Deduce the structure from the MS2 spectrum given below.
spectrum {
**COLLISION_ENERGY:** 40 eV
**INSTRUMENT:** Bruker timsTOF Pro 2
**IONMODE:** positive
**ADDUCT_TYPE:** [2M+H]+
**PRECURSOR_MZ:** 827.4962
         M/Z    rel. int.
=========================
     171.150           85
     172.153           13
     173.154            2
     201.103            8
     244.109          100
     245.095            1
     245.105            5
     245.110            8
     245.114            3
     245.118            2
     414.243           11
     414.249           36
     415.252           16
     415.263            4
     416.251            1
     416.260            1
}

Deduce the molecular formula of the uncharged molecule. C22H31N5O3
2D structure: COc1cccc(C(NC(=O)N2CCN(CC3CCCO3)CC2)c2nccn2C)c1
